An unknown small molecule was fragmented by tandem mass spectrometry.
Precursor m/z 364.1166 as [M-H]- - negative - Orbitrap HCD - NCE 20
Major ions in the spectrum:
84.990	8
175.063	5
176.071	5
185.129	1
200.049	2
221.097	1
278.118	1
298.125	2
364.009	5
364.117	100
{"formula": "C19H18F3NO3", "groups": "amide; phenol; benzene ring; trifluoromethyl", "smiles": "CN(Cc1cccc(O)c1)C(=O)C1CC1c1ccccc1OC(F)(F)F"}
